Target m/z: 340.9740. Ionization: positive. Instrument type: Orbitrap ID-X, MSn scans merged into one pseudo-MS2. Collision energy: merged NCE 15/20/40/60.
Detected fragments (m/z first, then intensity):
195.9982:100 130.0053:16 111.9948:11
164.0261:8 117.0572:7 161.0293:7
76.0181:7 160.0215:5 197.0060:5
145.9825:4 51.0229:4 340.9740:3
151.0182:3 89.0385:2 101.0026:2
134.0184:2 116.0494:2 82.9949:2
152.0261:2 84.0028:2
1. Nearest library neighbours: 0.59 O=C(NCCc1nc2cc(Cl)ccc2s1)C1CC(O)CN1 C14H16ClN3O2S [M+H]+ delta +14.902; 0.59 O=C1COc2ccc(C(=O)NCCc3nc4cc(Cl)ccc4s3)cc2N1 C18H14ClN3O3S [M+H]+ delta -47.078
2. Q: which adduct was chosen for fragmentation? [M+H]+
3. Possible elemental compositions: C9H6F6O3S2 (+1.4 ppm), C14H10Cl2N2S2 (+1.4 ppm), C10H9ClO9S (+3.4 ppm), C13H6Cl2N2O5 (+4.0 ppm); 54 CHNOPSFCl formulas within 5 ppm
4. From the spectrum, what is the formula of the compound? C14H10Cl2N2S2
5. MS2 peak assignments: 197.0060 C9H8ClNS+, 195.9982 C9H7ClNS+, 161.0293 C9H7NS+, 160.0215 C9H6NS+, 145.9825 C5H5ClNS+, 111.9948 C5H3ClN+, 76.0181 C5H2N+, 51.0229 C4H3+
6. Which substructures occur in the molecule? thioether, pyridine, aryl chloride, alkyne
7. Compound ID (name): 5-chloro-2-({4-[(5-chloro-2-pyridinyl)sulfanyl]-2-butynyl}sulfanyl)pyridine
8. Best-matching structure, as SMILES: S(CC#CCSc1ccc(Cl)cn1)c1ccc(Cl)cn1
